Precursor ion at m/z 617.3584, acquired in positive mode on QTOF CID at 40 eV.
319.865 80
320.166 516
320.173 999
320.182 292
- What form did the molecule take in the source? [2M+Na]+
- Neutral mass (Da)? 297.1841
- Candidate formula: C18H23N3O
- What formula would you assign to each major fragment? 320.173 C18H23N3NaO+
